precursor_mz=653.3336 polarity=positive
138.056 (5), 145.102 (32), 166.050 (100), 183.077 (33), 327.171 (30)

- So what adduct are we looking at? [2M+H]+
- Which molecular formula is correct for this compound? C19H22N2O3
- What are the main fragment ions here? 327.171 C19H23N2O3+; 183.077 C8H11N2O3+; 166.050 C8H8NO3+; 145.102 C11H13+; 138.056 C7H8NO2+
- Proposed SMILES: Cc1cc(O)cc(=O)n1CC(=O)NC1(C)CCCc2ccccc21
- Instrument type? Bruker timsTOF Pro 2
- Which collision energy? stepped 20/40/60 eV
- CCS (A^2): 251.1
